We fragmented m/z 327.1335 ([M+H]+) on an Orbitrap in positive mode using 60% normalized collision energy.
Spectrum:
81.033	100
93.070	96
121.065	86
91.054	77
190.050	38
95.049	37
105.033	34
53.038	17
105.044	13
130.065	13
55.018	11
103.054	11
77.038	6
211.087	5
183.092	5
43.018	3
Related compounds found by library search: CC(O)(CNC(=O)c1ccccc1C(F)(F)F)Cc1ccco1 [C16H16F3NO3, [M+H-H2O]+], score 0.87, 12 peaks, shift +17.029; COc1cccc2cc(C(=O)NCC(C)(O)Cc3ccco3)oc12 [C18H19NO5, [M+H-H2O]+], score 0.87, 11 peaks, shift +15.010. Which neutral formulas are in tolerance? C14H22F3O3P (+1.1 ppm), C18H18N2O4 (-1.3 ppm), C11H20F6N2S (+3.3 ppm), C13H21F3N2O2S (-4.2 ppm), C15H19FN2O5 (-4.8 ppm); 28 CHNOPSFCl formulas within 5 ppm. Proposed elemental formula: C18H18N2O4.
